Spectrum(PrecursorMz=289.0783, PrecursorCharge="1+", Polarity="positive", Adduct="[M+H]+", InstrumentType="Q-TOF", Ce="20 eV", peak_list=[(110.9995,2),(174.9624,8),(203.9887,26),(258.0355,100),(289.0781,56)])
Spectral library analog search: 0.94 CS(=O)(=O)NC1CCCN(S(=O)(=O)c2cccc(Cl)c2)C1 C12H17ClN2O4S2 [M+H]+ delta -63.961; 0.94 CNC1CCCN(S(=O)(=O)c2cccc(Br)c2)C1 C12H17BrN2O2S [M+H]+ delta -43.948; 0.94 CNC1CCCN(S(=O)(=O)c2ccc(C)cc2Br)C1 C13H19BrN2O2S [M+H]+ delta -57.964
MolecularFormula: C12H17ClN2O2S
Product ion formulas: 258.0355 C11H13ClNO2S+, 203.9887 C7H7ClNO2S+, 174.9624 C6H4ClO2S+
Connectivity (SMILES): c1(Cl)cccc(S(=O)(=O)N2CCCC(NC)C2)c1
